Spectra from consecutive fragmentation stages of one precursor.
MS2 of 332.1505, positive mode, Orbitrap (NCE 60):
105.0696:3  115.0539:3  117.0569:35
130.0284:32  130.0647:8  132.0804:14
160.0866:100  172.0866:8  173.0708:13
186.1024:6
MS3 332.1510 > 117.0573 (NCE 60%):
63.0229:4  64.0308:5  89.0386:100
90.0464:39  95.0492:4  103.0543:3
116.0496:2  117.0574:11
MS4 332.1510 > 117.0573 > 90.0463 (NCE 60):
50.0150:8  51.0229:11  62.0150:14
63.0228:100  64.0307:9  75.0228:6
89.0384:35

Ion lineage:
C19H18N5O+ -(C11H11N4O)-> C8H7N+ -(CHN)-> C7H6+
1. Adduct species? [M+H]+
2. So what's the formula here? C19H17N5O
3. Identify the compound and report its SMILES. Cc1cc(-c2ccncc2)nn1CCNC(=O)c1cccc(C#N)c1
